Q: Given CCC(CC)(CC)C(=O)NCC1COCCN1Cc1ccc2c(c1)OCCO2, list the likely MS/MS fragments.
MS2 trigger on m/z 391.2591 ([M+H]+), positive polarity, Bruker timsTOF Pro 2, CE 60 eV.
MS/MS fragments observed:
77.039,12 [C6H5+]  91.055,5 [C7H7+]  93.070,5 [C7H9+]  105.034,7 [C7H5O+]  121.065,12 [C8H9O+]  123.044,22 [C7H7O2+]  131.050,5 [C9H7O+]  149.060,100 [C9H9O2+]
